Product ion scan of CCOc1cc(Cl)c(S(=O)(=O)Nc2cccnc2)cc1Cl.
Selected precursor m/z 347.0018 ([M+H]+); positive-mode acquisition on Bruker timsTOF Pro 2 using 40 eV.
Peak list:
157.0071:24 94.0526:999 93.0448:62 67.0417:127
